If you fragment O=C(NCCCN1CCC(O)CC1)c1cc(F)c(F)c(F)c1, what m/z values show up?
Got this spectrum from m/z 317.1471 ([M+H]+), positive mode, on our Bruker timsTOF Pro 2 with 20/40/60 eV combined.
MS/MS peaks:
| m/z | Intensität | Zuordnung |
| :--- | :--- | :--- |
| 131.011 | 12 | C6H2F3+ |
| 159.007 | 100 | C7H2F3O+ |
| 188.032 | 3 | C8H5F3NO+ |
| 216.064 | 31 | C10H9F3NO+ |
| 317.148 | 67 | C15H20F3N2O2+ |
